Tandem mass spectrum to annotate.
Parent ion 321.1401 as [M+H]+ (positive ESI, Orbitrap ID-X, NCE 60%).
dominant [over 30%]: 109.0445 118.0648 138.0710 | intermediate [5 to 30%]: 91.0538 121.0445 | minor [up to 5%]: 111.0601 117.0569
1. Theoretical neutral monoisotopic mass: 320.1336
2. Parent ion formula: C17H19F2N2O2+
3. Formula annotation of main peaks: 138.0710 C8H9FN+, 118.0648 C8H8N+, 109.0445 C7H6F+
4. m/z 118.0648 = C8H8N+
5. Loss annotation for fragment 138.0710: C9H10FNO2
6. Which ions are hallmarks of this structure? 109.0445 = fluorobenzyl, 91.0538 = benzyl/tropylium
7. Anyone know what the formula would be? C17H18F2N2O2
8. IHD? 9
9. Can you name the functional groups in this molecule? methoxy, urea, benzene ring, aryl fluoride
10. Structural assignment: COC(CNC(=O)NCc1ccc(F)cc1)c1cccc(F)c1
